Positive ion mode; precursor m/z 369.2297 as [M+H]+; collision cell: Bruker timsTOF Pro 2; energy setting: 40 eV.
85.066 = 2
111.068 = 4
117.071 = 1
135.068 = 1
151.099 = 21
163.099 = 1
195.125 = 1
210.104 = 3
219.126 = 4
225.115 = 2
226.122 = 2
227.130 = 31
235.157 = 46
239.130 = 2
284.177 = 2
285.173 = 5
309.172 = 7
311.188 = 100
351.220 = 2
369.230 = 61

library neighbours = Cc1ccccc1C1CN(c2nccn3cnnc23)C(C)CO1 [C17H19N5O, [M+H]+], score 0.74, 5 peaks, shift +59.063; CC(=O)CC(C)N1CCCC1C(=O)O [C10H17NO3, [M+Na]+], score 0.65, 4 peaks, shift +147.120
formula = C21H28N4O2
fragments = 311.188 C18H23N4O+, 309.172 C18H21N4O+, 285.173 C16H21N4O+, 235.157 C12H19N4O+, 227.130 C13H15N4+, 219.126 C11H15N4O+, 210.104 C13H12N3+, 151.099 C7H11N4+
smiles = Cc1ccccc1C1CN(c2nccc(NC3CCCOC3)n2)C(C)CO1
